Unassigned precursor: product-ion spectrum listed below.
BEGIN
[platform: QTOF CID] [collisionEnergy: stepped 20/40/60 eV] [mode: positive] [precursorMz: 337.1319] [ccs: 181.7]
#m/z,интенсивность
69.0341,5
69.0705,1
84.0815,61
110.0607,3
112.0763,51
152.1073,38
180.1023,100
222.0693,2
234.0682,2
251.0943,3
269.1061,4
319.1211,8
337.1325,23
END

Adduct [M+H]+ -> M = 337.1319 - 1.0073 = 336.1246 Da
Of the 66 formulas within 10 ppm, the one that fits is C17H21ClN2O3 (+1.6 ppm, RDBE 8).
Candidate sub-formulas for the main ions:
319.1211 C17H20ClN2O2+, loss of water (H2O)
180.1023 C10H14NO2+, loss of C7H8ClNO
152.1073 C9H14NO+, loss of C8H8ClNO2
112.0763 C6H10NO+, loss of C11H12ClNO2
84.0815 C5H10N+, loss of C12H12ClNO3; tetrahydropyridinium (piperidine type)
Fragment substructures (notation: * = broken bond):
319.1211 *c1c(C)cc(Cl)cc1NC(=O)C1CCCN(C(=O)C2CC2)C1
180.1023 *C(=O)C1CCCN(C(=O)C2CC2)C1
152.1073 *C1CCCN(C(=O)C2CC2)C1
84.0815 *C1CCCN(*)C1
Result: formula C17H21ClN2O3, SMILES Cc1cc(Cl)cc(NC(=O)C2CCCN(C(=O)C3CC3)C2)c1O
